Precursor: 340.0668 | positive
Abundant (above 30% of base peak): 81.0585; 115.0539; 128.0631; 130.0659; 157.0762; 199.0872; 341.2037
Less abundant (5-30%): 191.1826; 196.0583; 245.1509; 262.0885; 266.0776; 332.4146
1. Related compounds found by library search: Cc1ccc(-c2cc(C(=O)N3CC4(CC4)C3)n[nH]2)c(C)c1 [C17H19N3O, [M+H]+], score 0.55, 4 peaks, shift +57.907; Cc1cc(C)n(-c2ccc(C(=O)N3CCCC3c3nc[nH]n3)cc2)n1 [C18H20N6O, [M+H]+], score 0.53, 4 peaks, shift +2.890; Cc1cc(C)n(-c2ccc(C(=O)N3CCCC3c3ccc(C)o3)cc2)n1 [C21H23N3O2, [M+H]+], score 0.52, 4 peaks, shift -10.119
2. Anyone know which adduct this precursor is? [M+H]+
3. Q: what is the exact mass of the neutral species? 339.0582
4. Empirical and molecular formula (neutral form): C14H18BrN3O2
5. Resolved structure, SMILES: CCC(NC(=O)N1CCNC(=O)C1)c1ccccc1Br
6. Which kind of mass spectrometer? Bruker timsTOF Pro 2
7. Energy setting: stepped 20/40/60 eV
8. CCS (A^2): 233.8
